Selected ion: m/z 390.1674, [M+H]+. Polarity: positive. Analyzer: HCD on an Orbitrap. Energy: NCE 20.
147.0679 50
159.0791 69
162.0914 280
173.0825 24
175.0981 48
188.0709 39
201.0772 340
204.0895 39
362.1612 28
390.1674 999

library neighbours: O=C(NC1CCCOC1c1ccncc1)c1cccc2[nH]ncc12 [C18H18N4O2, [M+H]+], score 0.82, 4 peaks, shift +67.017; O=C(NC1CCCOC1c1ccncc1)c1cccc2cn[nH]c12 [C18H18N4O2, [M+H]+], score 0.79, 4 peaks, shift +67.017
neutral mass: 389.1600
formula: C20H19N7O2
fragments: 201.0772 C10H9N4O+, 175.0981 C9H11N4+, 159.0791 C9H9N3+
groups: amide; methoxy; benzene ring; pyridine; imidazole
smiles: COc1ccc(-n2nnc(C(=O)NCc3ccnc(-n4ccnc4)c3)c2C)cc1
